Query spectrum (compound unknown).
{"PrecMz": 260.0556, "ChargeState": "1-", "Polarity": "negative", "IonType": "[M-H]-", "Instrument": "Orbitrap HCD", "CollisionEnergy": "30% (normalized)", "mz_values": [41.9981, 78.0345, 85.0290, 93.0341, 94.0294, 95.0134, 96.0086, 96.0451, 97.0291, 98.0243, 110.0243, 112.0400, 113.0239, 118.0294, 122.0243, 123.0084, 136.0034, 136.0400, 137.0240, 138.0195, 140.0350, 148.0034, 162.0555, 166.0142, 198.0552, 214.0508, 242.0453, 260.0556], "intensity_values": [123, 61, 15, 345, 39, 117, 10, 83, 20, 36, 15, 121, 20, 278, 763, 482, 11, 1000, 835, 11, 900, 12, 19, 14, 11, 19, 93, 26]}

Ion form [M-H]-; neutral M computed as 260.0556 + 1.0073 = 261.0629.
At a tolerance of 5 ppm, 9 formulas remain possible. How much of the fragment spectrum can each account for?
C7H12N5O4P +0.7 ppm, 98%
C11H13F2NO2S -2.4 ppm, 99%
C13H11NO5 -3.2 ppm, 100%
Equal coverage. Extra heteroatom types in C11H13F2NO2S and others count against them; C13H11NO5 stands (-3.2 ppm, RDBE 9).
Subformula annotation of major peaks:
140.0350 C6H6NO3-, loss of C7H4O2
137.0240 C7H5O3-, loss of C6H5NO2
136.0400 C7H6NO2-, loss of C6H4O3
123.0084 C6H3O3-, loss of C7H7NO2
122.0243 C6H4NO2-, loss of C7H6O3
118.0294 C7H4NO-, loss of C6H6O4
112.0400 C5H6NO2-, loss of C8H4O3
93.0341 C6H5O-, loss of C7H5NO4
41.9981 CNO-, loss of C12H10O4; cyanate
Which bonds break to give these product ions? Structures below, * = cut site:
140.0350 *NC1=CC(=O)C2OC2C1O
136.0400 *NC(=O)c1ccccc1O
123.0084 *C1=CC(=O)C2OC2C1O
122.0243 *NC1=CC(=O)C2OC2C1*
Hit: (+)-DHMEQ, C13H11NO5, O=C(NC1=CC(=O)C2OC2C1O)c1ccccc1O
